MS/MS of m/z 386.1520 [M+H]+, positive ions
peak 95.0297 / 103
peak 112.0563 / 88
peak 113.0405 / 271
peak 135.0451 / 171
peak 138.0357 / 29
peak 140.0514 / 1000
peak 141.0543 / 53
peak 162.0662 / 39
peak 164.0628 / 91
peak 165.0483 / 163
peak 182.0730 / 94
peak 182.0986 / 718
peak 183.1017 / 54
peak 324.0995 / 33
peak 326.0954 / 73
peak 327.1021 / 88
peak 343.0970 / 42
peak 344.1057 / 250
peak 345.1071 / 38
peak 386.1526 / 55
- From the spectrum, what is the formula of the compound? C20H20FN3O4
- Resolved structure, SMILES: CC(C)Oc1ccc(F)cc1NCc1noc(C2COc3ccccc3O2)n1
- Instrument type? Bruker timsTOF Pro 2
- Energy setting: stepped 20/40/60 eV
- CCS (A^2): 187.9
